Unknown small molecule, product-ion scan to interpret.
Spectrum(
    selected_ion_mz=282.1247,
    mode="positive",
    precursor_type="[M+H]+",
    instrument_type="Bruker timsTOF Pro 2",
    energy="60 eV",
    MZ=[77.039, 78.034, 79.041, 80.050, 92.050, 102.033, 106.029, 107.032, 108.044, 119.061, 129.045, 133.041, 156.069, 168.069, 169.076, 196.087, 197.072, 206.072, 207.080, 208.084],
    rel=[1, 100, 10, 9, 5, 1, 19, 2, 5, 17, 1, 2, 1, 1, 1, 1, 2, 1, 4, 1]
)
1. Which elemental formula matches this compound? C16H15N3O2
2. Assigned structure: CC1CN(C(=O)c2cccnc2)c2ccccc2NC1=O
